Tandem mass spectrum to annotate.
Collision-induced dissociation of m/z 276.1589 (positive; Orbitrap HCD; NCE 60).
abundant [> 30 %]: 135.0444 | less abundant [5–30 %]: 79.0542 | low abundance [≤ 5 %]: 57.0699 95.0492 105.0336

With [M+H]+ as the ion type, we get M = 276.1589 - 1.0073 = 275.1516.
Formula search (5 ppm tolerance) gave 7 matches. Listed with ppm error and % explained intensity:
C11H22ClN5O +1.2 ppm, 98%
C10H22N5O2P +1.9 ppm, 12%
C16H21NO3 -1.9 ppm, 100%
C9H18FN7O2 +3.7 ppm, 12%
C9H21N7OS -4.4 ppm, 98%
Of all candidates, C16H21NO3 explains the product ions best (-1.9 ppm, RDBE 7).
Breaking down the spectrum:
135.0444 C8H7O2+, loss of C8H15NO; methylenedioxybenzyl or methoxybenzoyl
95.0492 C6H7O+, loss of C10H15NO2
79.0542 C6H7+, loss of C10H15NO3
Likely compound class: Organoheterocyclic compounds / Benzodioxoles
Which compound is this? 4,5-Dihydropiperlonguminine, C16H21NO3, SMILES CC(C)CNC(=O)C=CCCc1ccc2c(c1)OCO2.
